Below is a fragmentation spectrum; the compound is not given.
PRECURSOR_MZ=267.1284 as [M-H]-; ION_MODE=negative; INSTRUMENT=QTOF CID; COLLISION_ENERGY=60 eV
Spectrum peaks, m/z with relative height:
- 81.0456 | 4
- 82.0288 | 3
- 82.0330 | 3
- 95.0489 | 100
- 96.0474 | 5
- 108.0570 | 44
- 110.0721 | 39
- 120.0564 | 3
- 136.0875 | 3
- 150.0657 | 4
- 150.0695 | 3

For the [M-H]- case the neutral comes to 267.1284 + 1.0073 = 268.1357 Da.
Mass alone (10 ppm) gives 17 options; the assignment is C12H20N4OS, error -0.4 ppm, RDBE 5.
Explained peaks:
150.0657 C7H8N3O-, loss of C5H11NS
110.0721 C5H8N3-, loss of C7H11NOS
108.0570 C5H6N3-, loss of C7H13NOS
95.0489 C6H7O-, loss of C6H12N4S
82.0288 C4H4NO-, loss of C8H15N3S
81.0456 C4H5N2-, loss of C8H14N2OS
Structure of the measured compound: N-(1,3-dimethyl-1H-pyrazol-5-yl)-2-(1,4-thiazepan-4-yl)acetamide, C12H20N4OS, Cc1cc(NC(=O)CN2CCCSCC2)n(C)n1.
